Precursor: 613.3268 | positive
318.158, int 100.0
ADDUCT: [2M+Na]+
NEUTRAL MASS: 295.1685
FORMULA: C18H21N3O
FRAGMENTS: 318.158 C18H21N3NaO+
INSTRUMENT: Bruker timsTOF Pro 2
COLLISION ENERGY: 40 eV
CCS: 233.8
